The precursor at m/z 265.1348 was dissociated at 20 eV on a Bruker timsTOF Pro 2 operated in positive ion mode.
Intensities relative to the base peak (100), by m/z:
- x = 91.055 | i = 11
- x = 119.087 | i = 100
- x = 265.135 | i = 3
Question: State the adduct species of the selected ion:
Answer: [M+H]+
Question: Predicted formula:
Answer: C17H16N2O
Question: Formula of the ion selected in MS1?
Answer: C17H17N2O+
Question: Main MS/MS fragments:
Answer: 119.087 C9H11+
Question: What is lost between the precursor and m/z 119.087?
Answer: C8H6N2O
Question: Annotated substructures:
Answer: benzene ring
Question: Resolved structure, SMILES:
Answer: c1(-c2noc(C(C)(C)c3ccccc3)n2)ccccc1
Question: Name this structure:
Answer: 3-phenyl-5-(2-phenylpropan-2-yl)-1,2,4-oxadiazole
